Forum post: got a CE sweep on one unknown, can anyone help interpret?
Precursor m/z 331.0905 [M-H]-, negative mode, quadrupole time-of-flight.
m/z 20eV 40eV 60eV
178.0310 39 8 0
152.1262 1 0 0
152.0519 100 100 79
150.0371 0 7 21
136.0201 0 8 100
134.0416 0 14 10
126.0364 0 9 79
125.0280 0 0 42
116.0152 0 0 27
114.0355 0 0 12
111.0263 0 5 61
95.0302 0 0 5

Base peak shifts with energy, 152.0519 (C8H7FNO-) first, then 136.0201 (C7H3FNO-) at the top of the ramp.
Formula: C17H14F2N2O3
Smiles: O=C(NCC(=O)N1CCOc2cc(F)ccc21)c1cccc(F)c1
Name: 3-fluoro-N-[2-(7-fluoro-3,4-dihydro-2H-1,4-benzoxazin-4-yl)-2-oxoethyl]benzamide
